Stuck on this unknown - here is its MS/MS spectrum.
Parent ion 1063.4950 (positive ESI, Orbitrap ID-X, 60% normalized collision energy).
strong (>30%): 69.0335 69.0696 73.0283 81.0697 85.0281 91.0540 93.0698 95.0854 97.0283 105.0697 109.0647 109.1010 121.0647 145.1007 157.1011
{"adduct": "[M+H]+", "formula": "C50H78O24", "smiles": "CC1CCC2(OC1)OC1CC3C4CCC5CC(OC6OC(CO)C(OC7OC(CO)C(O)C(OC8OCC(O)C(O)C8O)C7OC7OC(CO)C(O)C(O)C7O)C(O)C6O)C(O)CC5(C)C4=CC(=O)C3(C)C1C2C", "main_genus": "Hosta"}
